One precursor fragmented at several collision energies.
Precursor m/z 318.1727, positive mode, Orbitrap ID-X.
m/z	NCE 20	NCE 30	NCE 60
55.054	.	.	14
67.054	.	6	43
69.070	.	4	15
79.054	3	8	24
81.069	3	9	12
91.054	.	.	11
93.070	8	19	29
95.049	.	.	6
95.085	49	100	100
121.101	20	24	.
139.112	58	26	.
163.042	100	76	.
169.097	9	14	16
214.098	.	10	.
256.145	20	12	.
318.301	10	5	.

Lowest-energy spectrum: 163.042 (C6H11O3S+) on top. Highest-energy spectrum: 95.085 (C7H11+) on top.
Q: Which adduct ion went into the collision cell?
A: [M+H]+
Q: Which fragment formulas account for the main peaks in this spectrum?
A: 163.042 C6H11O3S+; 139.112 C9H15O+; 121.101 C9H13+; 95.085 C7H11+; 93.070 C7H9+; 91.054 C7H7+; 81.069 C6H9+; 79.054 C6H7+
Q: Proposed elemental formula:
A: C15H27NO4S
Q: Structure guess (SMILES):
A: O=S(=O)(CCC1CCOC1)NC1CCCC12CCOCC2
